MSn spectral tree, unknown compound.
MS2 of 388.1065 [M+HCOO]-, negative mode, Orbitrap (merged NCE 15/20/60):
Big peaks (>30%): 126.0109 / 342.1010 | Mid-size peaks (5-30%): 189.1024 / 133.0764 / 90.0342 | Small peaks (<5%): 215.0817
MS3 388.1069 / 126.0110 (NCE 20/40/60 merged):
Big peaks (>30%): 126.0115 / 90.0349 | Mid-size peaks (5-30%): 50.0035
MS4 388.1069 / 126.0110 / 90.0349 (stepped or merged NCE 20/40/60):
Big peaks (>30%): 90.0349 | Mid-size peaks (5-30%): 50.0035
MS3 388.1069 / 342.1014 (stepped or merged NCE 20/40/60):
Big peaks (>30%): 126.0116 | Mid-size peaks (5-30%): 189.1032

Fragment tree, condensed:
C19H19ClN3O4-, minus C13H14N2O4 gives C6H5ClN-, minus ClH gives C6H4N-
C19H19ClN3O4-, minus CH2O2 gives C18H17ClN3O2-
formula	C18H18ClN3O2
smiles	O=C(Nc1cccc(N2CCCCC2=O)c1)Nc1ccccc1Cl
